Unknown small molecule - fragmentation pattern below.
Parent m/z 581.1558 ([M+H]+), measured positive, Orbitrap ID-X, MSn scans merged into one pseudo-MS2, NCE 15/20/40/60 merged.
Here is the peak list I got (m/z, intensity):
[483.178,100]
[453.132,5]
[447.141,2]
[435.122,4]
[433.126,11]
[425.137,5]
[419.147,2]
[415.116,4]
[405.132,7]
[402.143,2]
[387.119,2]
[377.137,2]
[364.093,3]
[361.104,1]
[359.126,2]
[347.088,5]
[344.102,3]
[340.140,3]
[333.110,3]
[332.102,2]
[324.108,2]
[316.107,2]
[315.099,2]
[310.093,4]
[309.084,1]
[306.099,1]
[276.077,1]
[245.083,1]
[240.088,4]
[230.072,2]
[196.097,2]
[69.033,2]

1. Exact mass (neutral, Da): 580.1483
2. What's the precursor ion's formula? C23H27FN6O9P+
3. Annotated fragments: 483.178 C23H24FN6O5+, 240.088 C12H10N5O+
4. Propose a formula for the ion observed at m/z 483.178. C23H24FN6O5+
5. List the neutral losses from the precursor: H3O4P (phosphoric acid) to 483.178
6. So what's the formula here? C23H26FN6O9P
7. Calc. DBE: 14
8. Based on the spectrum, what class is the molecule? Benzenoids > Benzene and substituted derivatives > Aniline and substituted anilines
9. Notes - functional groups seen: lactam; methoxy; aniline nitrogen; phosphate; benzene ring; pyridine; pyrimidine
10. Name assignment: Fostamatinib
11. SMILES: COc1cc(Nc2ncc(F)c(Nc3ccc4c(n3)N(COP(=O)(O)O)C(=O)C(C)(C)O4)n2)cc(OC)c1OC
